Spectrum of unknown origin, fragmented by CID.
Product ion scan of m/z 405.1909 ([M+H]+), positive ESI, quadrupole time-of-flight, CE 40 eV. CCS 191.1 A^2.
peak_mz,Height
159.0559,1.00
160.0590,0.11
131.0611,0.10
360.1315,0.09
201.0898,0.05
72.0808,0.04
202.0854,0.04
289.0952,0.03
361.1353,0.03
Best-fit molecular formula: C21H23F3N4O
Does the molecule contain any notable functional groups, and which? amide; tertiary amine; benzene ring; pyridine; imidazole; trifluoromethyl
Structural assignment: CN(C)CCN(Cc1ccc(C(F)(F)F)cc1)C(=O)Cc1cn2ccccc2n1
Identity: N-[2-(dimethylamino)ethyl]-2-{imidazo[1,2-a]pyridin-2-yl}-N-{[4-(trifluoromethyl)phenyl]methyl}acetamide
